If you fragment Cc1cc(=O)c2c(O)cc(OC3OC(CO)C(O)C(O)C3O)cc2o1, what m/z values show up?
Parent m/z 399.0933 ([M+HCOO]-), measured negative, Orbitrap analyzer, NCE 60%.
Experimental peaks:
• (44.9979, 36)
• (147.0452, 5)
• (149.0244, 4)
• (190.0270, 12)
• (191.0348, 100)
